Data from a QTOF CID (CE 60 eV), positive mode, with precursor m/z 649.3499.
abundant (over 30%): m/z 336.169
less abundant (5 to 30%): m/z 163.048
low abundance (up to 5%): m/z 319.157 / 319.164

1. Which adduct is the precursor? [2M+Na]+
2. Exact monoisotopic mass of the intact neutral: 313.1790
3. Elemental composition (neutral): C18H23N3O2
4. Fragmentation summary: 336.169 C18H23N3NaO2+
5. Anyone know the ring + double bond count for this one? 9
6. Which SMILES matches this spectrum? c1ccc(CC2(CO)CCCN2C(=O)CCc2c[nH]cn2)cc1
